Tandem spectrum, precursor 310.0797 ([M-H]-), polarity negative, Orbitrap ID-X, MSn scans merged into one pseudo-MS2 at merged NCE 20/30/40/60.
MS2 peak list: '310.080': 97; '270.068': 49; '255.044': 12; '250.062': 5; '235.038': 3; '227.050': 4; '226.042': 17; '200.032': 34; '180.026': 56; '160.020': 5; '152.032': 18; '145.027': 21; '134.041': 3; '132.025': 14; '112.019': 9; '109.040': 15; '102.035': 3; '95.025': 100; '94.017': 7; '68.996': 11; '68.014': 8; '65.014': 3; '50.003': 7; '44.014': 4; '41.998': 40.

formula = C14H12F3N3O2
name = 2-METHOXY-N-{[2-(TRIFLUOROMETHYL)PHENYL]METHYL}PYRIMIDINE-5-CARBOXAMIDE
smiles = COc1ncc(C(=O)NCc2ccccc2C(F)(F)F)cn1
